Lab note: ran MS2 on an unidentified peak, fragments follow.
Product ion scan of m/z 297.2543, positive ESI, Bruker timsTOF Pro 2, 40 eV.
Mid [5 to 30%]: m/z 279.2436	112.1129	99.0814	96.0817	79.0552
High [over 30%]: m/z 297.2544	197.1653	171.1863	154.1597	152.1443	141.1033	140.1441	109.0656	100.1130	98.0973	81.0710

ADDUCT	[M+H]+
FORMULA	C17H32N2O2
SMILES	C1CCC(CNC(=O)C2(O)CCCCC2)CN1CC(C)C
